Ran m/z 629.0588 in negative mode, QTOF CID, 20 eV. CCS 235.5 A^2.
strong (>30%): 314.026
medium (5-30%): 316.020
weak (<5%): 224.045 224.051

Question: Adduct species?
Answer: [2M-H]-
Question: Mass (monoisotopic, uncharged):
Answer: 315.0332
Question: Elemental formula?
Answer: C13H14ClNO4S
Question: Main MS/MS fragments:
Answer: 314.026 C13H13ClNO4S-
